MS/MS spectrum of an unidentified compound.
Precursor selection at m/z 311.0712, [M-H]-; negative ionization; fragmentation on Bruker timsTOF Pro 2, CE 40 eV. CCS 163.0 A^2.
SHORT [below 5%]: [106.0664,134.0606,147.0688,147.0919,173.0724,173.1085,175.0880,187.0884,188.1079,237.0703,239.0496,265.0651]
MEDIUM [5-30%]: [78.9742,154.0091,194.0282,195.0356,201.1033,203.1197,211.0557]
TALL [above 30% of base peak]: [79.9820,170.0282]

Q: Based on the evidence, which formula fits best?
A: C13H16N2O5S
Q: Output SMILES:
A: O=C(c1ccc(S(N)(=O)=O)c(C)c1)N1CCCC1C(=O)O
